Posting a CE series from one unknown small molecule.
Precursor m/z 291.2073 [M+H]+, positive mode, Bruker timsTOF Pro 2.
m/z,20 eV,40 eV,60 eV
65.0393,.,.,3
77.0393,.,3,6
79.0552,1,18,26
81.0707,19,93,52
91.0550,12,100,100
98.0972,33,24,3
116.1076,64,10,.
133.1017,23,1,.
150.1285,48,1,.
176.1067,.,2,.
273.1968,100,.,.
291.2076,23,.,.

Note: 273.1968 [C17H25N2O+] is the top peak at low CE, replaced by 91.0550 [C7H7+] once the energy is high.
{"fragments": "273.1968 C17H25N2O+, 150.1285 C10H16N+, 133.1017 C10H13+, 116.1076 C6H14NO+, 98.0972 C6H12N+, 91.0550 C7H7+, 81.0707 C6H9+, 79.0552 C6H7+", "formula": "C17H26N2O2", "smiles": "CCC(CNC(=O)NCC1CCC(O)C1)c1ccccc1"}
